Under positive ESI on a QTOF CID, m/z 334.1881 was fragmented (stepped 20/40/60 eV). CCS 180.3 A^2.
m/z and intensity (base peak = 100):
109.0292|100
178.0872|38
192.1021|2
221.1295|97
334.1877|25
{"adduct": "[M+H]+", "formula": "C16H23N5O3", "smiles": "Cc1occc1C(=O)NC1CCN(Cc2nc(N(C)C)no2)CC1"}
